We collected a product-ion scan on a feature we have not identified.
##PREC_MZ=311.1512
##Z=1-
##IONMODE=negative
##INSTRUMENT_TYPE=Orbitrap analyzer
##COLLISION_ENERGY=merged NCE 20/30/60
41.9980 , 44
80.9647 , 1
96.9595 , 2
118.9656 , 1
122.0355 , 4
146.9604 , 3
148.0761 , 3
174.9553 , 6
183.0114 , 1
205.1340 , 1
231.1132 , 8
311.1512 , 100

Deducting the [M-H]- adduct from the precursor gives 311.1512 + 1.0073 = 312.1585 Da.
Q: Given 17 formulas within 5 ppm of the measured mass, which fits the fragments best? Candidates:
C17H20N4O2 -0.5 ppm, 80%
C8H22FN8O2P -0.8 ppm, 75%
C9H24N6O4S +1.6 ppm, 74%
C14H21FN4O3 -4.1 ppm, 80%
Result: C17H20N4O2 (-0.5 ppm, RDBE 10). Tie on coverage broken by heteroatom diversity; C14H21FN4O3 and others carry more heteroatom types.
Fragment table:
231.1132 C13H15N2O2-, loss of C4H4N2
122.0355 C5H4N3O-, loss of C12H15NO
41.9980 CNO-, loss of C16H19N3O; cyanate
Fragmentation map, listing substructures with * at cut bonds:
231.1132 *C(=O)NCCCNC(=O)c1ccc(C)c(C)c1
122.0355 *NC(=O)c1cnccn1
Output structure Cc1ccc(C(=O)NCCCNC(=O)c2cnccn2)cc1C, formula C17H20N4O2.
